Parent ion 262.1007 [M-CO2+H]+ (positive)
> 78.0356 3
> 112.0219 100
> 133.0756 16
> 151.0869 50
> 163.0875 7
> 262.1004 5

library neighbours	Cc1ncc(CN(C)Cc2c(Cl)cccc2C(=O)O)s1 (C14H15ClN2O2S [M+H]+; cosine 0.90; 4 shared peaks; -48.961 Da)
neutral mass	305.0834
candidate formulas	C14H15N3O3S (-0.5 ppm), C12H20NO4PS (-5.9 ppm), C19H12FNO2 (-6.4 ppm); 52 CHNOPSFCl formulas within 10 ppm
formula	C14H15N3O3S
smiles	CCN(CCc1nccs1)C(=O)c1ccc(C(=O)O)cn1
instrument	Bruker timsTOF Pro 2
collision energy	20 eV
ccs	155.0
